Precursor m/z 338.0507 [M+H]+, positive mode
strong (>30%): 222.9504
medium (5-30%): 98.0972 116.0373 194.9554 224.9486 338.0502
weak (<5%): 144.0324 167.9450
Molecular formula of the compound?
C14H16BrN3O2
How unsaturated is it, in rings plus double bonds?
8
Structure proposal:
CC1(CO)CCCN1C(=O)c1cnn2cccc(Br)c12
Give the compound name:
(1-{4-bromopyrazolo[1,5-a]pyridine-3-carbonyl}-2-methylpyrrolidin-2-yl)methanol
Which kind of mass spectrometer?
Bruker timsTOF Pro 2
CE:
20/40/60 eV combined
CCS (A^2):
163.9
